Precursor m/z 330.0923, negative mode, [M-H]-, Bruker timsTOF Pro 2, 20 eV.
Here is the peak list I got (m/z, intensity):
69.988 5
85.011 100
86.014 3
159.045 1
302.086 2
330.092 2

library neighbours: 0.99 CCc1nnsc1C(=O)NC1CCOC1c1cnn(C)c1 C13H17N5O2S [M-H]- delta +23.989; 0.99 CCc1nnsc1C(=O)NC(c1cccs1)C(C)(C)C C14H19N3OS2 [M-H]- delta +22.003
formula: C16H17N3O3S
smiles: CCc1nnsc1C(=O)NC(C)c1cc2cccc(OC)c2o1
